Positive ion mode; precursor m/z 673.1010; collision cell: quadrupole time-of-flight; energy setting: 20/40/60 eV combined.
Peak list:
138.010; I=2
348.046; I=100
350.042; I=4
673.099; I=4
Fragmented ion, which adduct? [2M+Na]+
What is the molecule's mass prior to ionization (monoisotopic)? 325.0555
Molecular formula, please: C13H15N3O3S2
Degree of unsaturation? 8
Structure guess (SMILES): Cc1nnc(NS(=O)(=O)c2cccc3c2OC(C)(C)C3)s1
State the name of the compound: 2,2-dimethyl-N-(5-methyl-1,3,4-thiadiazol-2-yl)-2,3-dihydro-1-benzofuran-7-sulfonamide
